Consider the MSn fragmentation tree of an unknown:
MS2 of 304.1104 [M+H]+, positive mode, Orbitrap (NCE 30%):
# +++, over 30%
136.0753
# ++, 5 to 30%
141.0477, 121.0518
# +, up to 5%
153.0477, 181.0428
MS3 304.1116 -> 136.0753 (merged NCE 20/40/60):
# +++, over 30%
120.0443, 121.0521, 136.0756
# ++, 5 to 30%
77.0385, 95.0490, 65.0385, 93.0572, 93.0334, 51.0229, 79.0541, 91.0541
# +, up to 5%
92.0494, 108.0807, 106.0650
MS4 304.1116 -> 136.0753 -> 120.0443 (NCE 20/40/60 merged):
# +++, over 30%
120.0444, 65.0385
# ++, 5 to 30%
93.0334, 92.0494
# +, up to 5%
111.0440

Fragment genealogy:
C15H18N3O2S+ -(C7H8N2OS)-> C8H10NO+ -(CH4)-> C7H6NO+
{"formula": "C15H17N3O2S", "smiles": "c1ccc(OC)c(NCC(=O)NN=Cc2sccc2C)c1"}
